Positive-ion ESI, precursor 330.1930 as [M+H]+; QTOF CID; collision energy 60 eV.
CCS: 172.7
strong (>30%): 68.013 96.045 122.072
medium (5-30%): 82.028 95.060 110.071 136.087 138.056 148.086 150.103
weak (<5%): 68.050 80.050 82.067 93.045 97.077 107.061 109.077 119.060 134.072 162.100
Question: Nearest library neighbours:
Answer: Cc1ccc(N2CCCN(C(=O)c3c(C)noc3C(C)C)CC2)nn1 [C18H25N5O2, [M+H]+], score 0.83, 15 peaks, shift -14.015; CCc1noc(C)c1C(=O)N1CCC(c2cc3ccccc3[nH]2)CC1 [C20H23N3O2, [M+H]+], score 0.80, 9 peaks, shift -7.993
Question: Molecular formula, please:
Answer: C17H23N5O2
Question: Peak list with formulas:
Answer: 150.103 C8H12N3+, 138.056 C7H8NO2+, 136.087 C7H10N3+, 122.072 C6H8N3+, 110.071 C5H8N3+, 96.045 C5H6NO+, 95.060 C5H7N2+, 68.013 C3H2NO+
Question: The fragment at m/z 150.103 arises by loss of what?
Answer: C9H12N2O2
Question: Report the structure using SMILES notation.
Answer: CCc1noc(C)c1C(=O)N1CCCN(c2ccc(C)nn2)CC1
